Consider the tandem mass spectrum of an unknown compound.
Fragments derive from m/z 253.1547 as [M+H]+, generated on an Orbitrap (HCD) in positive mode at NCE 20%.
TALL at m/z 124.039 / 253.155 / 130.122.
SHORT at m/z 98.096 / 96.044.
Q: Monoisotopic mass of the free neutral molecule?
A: 252.1474
Q: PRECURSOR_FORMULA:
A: C13H21N2O3+
Q: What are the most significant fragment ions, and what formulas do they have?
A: 130.122 C7H16NO+; 124.039 C6H6NO2+; 98.096 C6H12N+
Q: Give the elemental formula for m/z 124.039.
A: C6H6NO2+
Q: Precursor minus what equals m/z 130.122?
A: C6H5NO2
Q: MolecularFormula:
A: C13H20N2O3
Q: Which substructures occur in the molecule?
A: amide, methoxy, piperidine
Q: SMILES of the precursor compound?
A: COCC1CCN(C(=O)CCc2ccon2)CC1
